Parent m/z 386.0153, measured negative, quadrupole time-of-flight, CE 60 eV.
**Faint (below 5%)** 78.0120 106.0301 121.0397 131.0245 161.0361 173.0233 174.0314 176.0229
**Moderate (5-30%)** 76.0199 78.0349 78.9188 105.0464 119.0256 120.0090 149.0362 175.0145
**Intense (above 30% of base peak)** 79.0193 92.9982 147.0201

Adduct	[M-H]-
Neutral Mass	387.0219
Formula	C17H14BrN3O3
Name	N-[(1R,2S)-2-(4-bromophenyl)cyclopropyl]-6-methyl-4-oxo-3H,4H-furo[2,3-d]pyrimidine-5-carboxamide
Smiles	Cc1oc2nc[nH]c(=O)c2c1C(=O)NC1CC1c1ccc(Br)cc1
